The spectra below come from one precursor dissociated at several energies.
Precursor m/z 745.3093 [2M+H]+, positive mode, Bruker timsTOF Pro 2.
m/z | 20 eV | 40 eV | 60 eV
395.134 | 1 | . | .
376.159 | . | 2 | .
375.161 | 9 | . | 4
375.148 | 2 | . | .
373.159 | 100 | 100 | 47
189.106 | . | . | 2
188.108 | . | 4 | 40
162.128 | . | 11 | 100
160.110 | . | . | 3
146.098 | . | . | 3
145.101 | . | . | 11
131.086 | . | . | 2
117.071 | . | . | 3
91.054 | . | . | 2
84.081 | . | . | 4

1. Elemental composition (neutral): C20H24N2O3S
2. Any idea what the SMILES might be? CS(=O)(=O)c1ccc(CNC(=O)N2CCC(c3ccccc3)CC2)cc1
3. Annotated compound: N-[(4-methanesulfonylphenyl)methyl]-4-phenylpiperidine-1-carboxamide
